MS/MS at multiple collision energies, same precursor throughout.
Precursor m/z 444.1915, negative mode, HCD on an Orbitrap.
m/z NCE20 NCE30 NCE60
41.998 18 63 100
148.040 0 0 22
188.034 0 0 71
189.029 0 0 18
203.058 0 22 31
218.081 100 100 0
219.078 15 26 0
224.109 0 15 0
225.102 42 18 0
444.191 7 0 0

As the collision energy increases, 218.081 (C12H12NO3-) gives way to 41.998 (CNO-) as the dominant ion.
1. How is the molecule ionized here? [M-H]-
2. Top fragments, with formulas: 225.102 C14H13N2O-; 224.109 C15H14NO-; 219.078 C11H11N2O3-; 218.081 C12H12NO3-; 203.058 C11H9NO3-; 148.040 C8H6NO2-; 41.998 CNO-
3. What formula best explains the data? C26H27N3O4
4. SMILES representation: COc1ccc(N2CC(NC(=O)NC(c3ccccc3)c3ccccc3)CC2=O)cc1OC
